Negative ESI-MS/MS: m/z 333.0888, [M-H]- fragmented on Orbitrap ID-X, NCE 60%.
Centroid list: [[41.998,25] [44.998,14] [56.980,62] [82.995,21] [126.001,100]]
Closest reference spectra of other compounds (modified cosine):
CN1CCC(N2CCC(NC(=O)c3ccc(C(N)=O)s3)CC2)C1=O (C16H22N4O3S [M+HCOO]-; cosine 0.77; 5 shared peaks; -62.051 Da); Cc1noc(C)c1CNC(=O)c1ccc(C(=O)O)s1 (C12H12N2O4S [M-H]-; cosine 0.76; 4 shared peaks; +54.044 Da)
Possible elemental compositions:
C14H17F3N2O2S (-0.6 ppm), C11H16ClFN6O3 (+1.3 ppm), C20H10N6 (-1.8 ppm), C16H18ClF3O2 (+4.0 ppm); 44 CHNOPSFCl formulas within 5 ppm
Elemental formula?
C14H17F3N2O2S
Peak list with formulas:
126.001 C5H4NOS-, 41.998 CNO-
Which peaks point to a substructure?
41.998 = cyanate
Elucidated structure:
O=C(N)c1ccc(C(=O)NCC2CCC(C(F)(F)F)CC2)s1
